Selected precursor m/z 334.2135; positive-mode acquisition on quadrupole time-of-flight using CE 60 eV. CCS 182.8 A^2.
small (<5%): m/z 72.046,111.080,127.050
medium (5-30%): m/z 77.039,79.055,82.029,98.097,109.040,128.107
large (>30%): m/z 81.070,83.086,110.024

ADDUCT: [M+H]+
FORMULA: C18H27N3O3
SMILES: c1(CC(=O)NC2CCC(CNC(=O)C3CCCC3C)C2)ccon1
NAME: 2-methyl-N-({3-[2-(1,2-oxazol-3-yl)acetamido]cyclopentyl}methyl)cyclopentane-1-carboxamide
